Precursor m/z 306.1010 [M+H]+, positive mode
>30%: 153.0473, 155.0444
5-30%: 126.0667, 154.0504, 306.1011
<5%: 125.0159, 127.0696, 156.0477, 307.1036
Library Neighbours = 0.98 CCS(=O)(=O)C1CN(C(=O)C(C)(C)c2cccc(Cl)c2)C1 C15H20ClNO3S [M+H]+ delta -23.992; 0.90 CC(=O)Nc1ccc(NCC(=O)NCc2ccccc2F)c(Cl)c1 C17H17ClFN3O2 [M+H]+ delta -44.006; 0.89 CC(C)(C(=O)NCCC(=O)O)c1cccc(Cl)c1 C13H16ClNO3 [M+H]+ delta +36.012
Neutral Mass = 305.0931
Candidate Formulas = C8H16ClN9S (-0.2 ppm), C15H16ClN3O2 (+2.0 ppm), C13H15N5O2S (-3.0 ppm), C7H20ClN5O4S (+4.2 ppm), C8H12F5N5O2 (+8.5 ppm); 50 CHNOPSFCl formulas within 10 ppm
Formula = C15H16ClN3O2
Fragments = 153.0473 C9H10Cl+, 126.0667 C5H8N3O+
Smiles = Cn1ccnc(NC(=O)C(C)(C)c2cccc(Cl)c2)c1=O
Name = 2-(3-chlorophenyl)-2-methyl-N-(4-methyl-3-oxo-3,4-dihydropyrazin-2-yl)propanamide
Instrument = Bruker timsTOF Pro 2
Collision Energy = 20 eV
Ccs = 171.6
